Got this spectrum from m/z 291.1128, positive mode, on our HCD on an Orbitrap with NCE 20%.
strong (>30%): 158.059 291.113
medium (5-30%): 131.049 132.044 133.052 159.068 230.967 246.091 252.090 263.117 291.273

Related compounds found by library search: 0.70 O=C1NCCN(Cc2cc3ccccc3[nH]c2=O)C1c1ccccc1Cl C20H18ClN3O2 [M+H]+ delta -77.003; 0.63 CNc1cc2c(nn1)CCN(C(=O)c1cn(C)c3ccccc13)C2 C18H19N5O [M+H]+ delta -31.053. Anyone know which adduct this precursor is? [M+H-H2O]+. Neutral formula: C18H16N2O3. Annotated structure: c1(OCC#C)ccccc1C=NNC(=O)C(O)c1ccccc1.
